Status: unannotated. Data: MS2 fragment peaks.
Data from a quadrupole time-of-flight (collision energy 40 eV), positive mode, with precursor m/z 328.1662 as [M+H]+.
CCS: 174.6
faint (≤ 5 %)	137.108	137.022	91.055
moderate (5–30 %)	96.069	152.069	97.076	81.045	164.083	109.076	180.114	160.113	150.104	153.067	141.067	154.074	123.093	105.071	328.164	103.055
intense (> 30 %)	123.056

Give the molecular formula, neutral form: C18H21N3O3. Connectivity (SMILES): Cc1cc(C(=O)N(C2CC2)C(Cc2ccccc2)C(=O)O)n(C)n1.
